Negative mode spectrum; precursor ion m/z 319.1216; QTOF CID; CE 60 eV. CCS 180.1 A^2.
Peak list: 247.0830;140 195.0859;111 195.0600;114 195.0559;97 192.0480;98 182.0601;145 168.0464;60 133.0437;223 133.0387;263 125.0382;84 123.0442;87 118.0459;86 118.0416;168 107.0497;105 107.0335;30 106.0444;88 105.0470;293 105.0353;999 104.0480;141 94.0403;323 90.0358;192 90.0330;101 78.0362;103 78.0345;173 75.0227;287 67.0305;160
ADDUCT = [M-H]-
NEUTRAL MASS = 320.1285
PRECURSOR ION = C15H16FN4O3-
FRAGMENTS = 133.0387 C7H5N2O-, 118.0416 C6H4N3-, 94.0403 C4H4N3-, 78.0345 C5H4N-, 75.0227 C6H3-
FORMULA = C15H17FN4O3
RDBE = 9
GROUPS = amide, alcohol, methoxy, benzene ring, pyrrolidine, aryl fluoride
SMILES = COC1CN(C(=O)c2ccc(CO)c(F)c2)CC1c1c[nH]nn1
